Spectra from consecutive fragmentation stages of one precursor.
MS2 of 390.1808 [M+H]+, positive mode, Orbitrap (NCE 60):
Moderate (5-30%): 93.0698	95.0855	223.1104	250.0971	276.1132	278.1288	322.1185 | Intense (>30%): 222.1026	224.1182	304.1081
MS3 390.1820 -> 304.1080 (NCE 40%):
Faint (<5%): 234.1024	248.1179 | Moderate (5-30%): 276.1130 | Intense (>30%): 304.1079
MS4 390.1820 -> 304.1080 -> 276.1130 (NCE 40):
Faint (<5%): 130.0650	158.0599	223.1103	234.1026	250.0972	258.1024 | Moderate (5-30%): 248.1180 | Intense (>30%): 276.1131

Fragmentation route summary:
C23H24N3O3+ -(C5H10O)-> C18H14N3O2+ -(CO)-> C17H14N3O+
MolecularFormula: C23H23N3O3. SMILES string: C1(C(=O)Nc2ccc(-c3cn4cccc(C)c4n3)cc2)CC(C)=CCC1C(=O)O.
